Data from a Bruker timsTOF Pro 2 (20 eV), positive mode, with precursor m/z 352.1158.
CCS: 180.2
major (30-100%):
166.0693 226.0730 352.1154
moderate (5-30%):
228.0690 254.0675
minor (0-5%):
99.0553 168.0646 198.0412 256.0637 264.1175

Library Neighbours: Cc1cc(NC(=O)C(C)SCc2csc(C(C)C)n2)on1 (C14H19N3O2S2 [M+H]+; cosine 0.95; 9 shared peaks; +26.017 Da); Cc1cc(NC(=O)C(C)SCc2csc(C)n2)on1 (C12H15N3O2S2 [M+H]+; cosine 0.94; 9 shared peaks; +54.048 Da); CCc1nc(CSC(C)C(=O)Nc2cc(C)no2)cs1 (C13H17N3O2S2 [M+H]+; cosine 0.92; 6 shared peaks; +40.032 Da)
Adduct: [M+H]+
Formula: C16H21N3O2S2
Fragments: 254.0675 C12H16NOS2+, 226.0730 C11H16NS2+, 166.0693 C9H12NS+
Smiles: n1oc(C)cc1NC(=O)C(C)SCc1csc(C2CCCC2)n1
